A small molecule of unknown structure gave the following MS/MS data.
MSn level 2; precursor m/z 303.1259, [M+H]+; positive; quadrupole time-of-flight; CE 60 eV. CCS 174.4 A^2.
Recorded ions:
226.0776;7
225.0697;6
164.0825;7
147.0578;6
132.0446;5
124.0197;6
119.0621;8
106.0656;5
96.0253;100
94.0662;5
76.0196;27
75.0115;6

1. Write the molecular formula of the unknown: C15H15FN4O2
2. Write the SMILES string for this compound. CN(C)c1ccc(C(N)=O)cc1NC(=O)c1cncc(F)c1
3. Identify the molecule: N-[5-carbamoyl-2-(dimethylamino)phenyl]-5-fluoropyridine-3-carboxamide
